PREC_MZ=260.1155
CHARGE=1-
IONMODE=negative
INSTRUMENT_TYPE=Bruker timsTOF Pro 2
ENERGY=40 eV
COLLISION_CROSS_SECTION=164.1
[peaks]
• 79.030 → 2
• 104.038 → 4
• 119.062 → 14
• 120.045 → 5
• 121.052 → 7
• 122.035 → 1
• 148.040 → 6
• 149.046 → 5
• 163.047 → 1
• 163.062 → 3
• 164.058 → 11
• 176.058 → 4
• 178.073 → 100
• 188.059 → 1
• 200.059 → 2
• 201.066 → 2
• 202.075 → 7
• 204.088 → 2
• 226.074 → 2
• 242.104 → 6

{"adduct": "[M-H]-", "formula": "C12H15N5O2", "groups": "alcohol; aniline nitrogen; pyrrolidine; pyrazole; pyrimidine", "smiles": "C12(CC1)CN(c1nc3c(cnn3C)c(=O)[nH]1)CC2O", "name": "6-{7-hydroxy-5-azaspiro[2.4]heptan-5-yl}-1-methyl-1H,4H,5H-pyrazolo[3,4-d]pyrimidin-4-one"}
